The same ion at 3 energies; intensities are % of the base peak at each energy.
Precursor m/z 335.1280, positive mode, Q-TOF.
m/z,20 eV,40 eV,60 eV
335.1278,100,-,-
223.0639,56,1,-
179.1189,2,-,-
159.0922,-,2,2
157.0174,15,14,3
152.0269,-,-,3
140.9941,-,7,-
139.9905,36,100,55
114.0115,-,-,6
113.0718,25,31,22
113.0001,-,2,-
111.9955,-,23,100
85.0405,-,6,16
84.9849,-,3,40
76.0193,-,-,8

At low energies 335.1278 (C16H20ClN4O2+) dominates the spectrum; 111.9955 (C5H3ClN+) does so at high energies.
Q: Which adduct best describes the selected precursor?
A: [M+H]+
Q: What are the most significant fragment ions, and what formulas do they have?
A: 223.0639 C11H12ClN2O+, 157.0174 C6H6ClN2O+, 139.9905 C6H3ClNO+, 113.0718 C5H9N2O+, 111.9955 C5H3ClN+, 85.0405 C3H5N2O+
Q: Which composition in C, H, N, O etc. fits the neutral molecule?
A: C16H19ClN4O2
Q: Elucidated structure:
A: CCn1cc(OC2CCCC2NC(=O)c2ccncc2Cl)cn1
Q: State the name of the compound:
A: 3-chloro-N-[(1S,2R)-2-[(1-ethyl-1H-pyrazol-4-yl)oxy]cyclopentyl]pyridine-4-carboxamide
